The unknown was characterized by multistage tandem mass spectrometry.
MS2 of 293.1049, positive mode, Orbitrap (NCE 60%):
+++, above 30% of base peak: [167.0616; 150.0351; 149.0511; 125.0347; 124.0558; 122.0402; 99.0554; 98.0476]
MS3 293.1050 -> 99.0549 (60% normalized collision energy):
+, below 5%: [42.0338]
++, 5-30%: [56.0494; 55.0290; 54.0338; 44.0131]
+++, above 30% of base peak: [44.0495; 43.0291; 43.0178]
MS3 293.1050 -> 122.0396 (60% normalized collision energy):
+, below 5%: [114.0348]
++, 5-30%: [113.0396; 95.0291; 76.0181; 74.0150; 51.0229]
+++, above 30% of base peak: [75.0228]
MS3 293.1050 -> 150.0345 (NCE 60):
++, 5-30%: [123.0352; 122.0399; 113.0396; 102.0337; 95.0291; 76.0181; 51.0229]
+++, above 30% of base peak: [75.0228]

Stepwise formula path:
C13H14FN4O3+ -(C9H7FN2O2)-> C4H7N2O+
C13H14FN4O3+ -(C6H9N3O3)-> C7H5FN+
C13H14FN4O3+ -(C5H9N3O2)-> C8H5FNO+
{"adduct": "[M+H]+", "formula": "C13H13FN4O3", "smiles": "Cc1cc(NC(=O)CNc2ccc(F)c(C(N)=O)c2)no1"}
